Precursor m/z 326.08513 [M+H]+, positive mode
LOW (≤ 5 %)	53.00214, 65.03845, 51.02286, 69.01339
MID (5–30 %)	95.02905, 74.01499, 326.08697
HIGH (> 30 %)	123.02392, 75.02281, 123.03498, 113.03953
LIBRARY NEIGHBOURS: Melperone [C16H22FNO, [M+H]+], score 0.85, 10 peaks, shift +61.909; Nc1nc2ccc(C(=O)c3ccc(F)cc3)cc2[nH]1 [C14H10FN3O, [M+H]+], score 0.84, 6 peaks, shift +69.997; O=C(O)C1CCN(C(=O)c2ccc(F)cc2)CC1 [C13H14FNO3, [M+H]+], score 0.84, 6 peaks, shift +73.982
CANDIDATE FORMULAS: C16H9F2N5O (+1.0 ppm), C9H17FN5O3PS (+1.5 ppm), C16H17F2NS2 (+2.5 ppm), C19H8FN5 (+4.6 ppm); 34 CHNOPSFCl formulas within 5 ppm
FORMULA: C16H9F2N5O
FRAGMENTS: 95.02905 C6H4F+, 75.02281 C6H3+
SMILES: Fc1ccc(-c2nc(-c3cn(-c4ccc(F)cc4)nn3)no2)cc1
NAME: 5-(4-fluorophenyl)-3-[1-(4-fluorophenyl)-1H-1,2,3-triazol-4-yl]-1,2,4-oxadiazole
INSTRUMENT: Orbitrap ID-X, MSn scans merged into one pseudo-MS2
COLLISION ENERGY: merged NCE 20/30/40/60
